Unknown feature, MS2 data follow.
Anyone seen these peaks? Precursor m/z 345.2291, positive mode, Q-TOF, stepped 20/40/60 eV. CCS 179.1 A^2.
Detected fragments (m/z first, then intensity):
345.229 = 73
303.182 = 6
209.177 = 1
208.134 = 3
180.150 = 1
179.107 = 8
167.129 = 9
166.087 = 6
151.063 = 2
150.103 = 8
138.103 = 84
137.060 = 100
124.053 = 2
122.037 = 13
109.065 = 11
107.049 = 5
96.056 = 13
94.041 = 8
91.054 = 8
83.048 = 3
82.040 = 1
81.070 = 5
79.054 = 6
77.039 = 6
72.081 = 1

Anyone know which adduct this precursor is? [M+H]+
MONOISOTOPIC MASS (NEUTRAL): 344.2212
Composition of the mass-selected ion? C19H29N4O2+
Fragment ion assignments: 167.129 C8H15N4+; 138.103 C7H12N3+; 137.060 C8H9O2+; 109.065 C7H9O+; 96.056 C4H6N3+
m/z 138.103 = C7H12N3+
Anyone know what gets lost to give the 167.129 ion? C11H14O2
Are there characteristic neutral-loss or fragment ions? 91.054 = benzyl/tropylium; 77.039 = phenyl
Elemental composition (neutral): C19H28N4O2
Total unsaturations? 8
What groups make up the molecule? methoxy, secondary amine, benzene ring
Can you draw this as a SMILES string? c1(CNCc2nnc3n2CCCCC3)cccc(OC)c1OC(C)C
